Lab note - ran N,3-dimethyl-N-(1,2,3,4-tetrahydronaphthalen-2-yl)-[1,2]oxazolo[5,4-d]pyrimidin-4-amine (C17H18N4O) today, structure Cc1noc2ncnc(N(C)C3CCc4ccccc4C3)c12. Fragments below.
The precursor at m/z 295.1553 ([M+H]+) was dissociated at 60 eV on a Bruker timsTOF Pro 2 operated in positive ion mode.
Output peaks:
Big peaks [> 30 %]: 91.0543 [C7H7+]
Mid-size peaks [5–30 %]: 82.0286 / 95.0602 / 115.0545 [C9H7+] / 116.0622 [C9H8+] / 128.0623 [C10H8+] / 129.0699 [C10H9+] / 131.0857 [C10H11+]
Small peaks [≤ 5 %]: 80.0369 / 109.0397 / 127.0545 [C10H7+] / 138.0667 / 178.0666 / 193.0779 / 248.0805 [C15H10N3O+] / 262.0971 [C16H12N3O+]
Collision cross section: 168.5
